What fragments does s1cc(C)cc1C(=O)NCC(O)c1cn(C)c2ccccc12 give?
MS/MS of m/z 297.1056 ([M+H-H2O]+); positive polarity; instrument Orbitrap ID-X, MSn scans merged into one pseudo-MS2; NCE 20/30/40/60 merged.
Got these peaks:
(44.9793,18.4); (53.0385,41.8); (68.9793,5.1); (97.0106,12.9); (125.0054,100.0); (148.0214,2.3); (166.0321,6.1); (174.0914,3.9); (237.0607,2.5); (280.0792,7.6); (297.1057,4.1)
